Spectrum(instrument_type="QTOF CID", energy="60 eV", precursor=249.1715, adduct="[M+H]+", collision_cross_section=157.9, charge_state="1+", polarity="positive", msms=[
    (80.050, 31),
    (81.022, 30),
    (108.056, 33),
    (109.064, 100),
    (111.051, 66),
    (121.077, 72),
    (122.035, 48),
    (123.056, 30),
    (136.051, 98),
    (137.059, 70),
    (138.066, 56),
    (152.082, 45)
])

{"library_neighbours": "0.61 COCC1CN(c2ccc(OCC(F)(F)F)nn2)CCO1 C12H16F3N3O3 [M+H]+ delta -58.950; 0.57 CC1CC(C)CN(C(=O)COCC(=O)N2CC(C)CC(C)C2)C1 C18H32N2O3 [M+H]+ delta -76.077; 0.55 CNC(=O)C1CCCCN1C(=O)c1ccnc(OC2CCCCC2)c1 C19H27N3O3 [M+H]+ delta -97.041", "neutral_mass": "248.1637", "candidate_formulas": "C13H20N4O (+2.1 ppm), C10H21FN4O2 (-2.5 ppm), C11H25N2O2P (-4.6 ppm), C12H24O5 (+7.5 ppm); 6 CHNOPSFCl formulas within 10 ppm", "formula": "C13H20N4O", "fragments": "152.082 C7H10N3O+; 138.066 C6H8N3O+; 137.059 C6H7N3O+; 136.051 C6H6N3O+; 123.056 C6H7N2O+; 122.035 C5H4N3O+; 108.056 C5H6N3+; 80.050 C5H6N+", "groups": "methoxy, tertiary amine, piperazine", "smiles": "COc1ccc(N2CCN(CC3CC3)CC2)nn1"}
